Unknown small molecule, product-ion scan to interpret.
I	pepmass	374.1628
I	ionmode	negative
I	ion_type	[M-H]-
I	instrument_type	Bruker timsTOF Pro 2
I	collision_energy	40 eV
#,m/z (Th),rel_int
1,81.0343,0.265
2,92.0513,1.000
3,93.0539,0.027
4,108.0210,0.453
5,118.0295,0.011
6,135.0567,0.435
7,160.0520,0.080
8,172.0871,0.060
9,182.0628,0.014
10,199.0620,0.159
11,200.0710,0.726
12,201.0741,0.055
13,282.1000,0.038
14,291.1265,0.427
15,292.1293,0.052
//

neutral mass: 375.1695
precursor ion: C21H20N5O2-
fragments: 135.0567 C7H7N2O-; 108.0210 C4H2N3O-; 92.0513 C6H6N-
formula: C21H21N5O2
rdbe: 14
groups: amide, urea, benzene ring, pyrazole
smiles: O=C(Nc1ccc(C(=O)Nc2ccn(Cc3ccccc3)n2)cc1)NC1CC1
name: N-(1-benzyl-1H-pyrazol-3-yl)-4-[(cyclopropylcarbamoyl)amino]benzamide
